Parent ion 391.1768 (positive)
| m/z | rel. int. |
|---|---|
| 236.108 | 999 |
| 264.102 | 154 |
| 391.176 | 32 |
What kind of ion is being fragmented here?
[M+H]+
Candidate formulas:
C22H22N4O3 (+0.9 ppm), C18H28ClFN2O4 (-6.8 ppm), C11H28Cl2N8O3 (+8.7 ppm); 109 CHNOPSFCl formulas within 10 ppm
Based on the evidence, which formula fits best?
C22H22N4O3
Which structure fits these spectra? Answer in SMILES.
c12ccccc1C(=O)N(C(Cc1ccccc1)C(=O)NC(C)c1nc(C)no1)C2
Instrument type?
Bruker timsTOF Pro 2
Collision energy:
20 eV
CCS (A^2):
190.8
